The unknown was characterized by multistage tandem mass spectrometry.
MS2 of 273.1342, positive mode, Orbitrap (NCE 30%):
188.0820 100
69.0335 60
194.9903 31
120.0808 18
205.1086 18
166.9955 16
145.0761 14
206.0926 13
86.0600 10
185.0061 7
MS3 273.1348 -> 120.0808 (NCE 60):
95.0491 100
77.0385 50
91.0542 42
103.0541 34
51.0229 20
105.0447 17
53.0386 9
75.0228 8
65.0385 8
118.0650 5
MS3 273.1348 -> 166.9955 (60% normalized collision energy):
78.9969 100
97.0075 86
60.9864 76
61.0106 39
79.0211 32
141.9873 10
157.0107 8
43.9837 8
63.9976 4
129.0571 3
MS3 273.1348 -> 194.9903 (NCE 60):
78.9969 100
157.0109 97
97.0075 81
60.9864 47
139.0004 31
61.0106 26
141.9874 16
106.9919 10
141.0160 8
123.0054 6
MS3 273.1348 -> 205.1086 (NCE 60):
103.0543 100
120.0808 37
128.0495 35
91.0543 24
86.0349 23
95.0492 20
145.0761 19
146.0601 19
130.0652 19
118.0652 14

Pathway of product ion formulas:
C14H17N4O2+ -(C6H7N3O2)-> C8H10N+
C14H17N4O2+ -(C4H4O)-> C10H13N4O+
State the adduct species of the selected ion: [M+H]+
What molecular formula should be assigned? C14H16N4O2
Q: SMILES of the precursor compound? O=C(NC(Cc1ccccc1)c1n[nH]c(=O)[nH]1)C1CC1
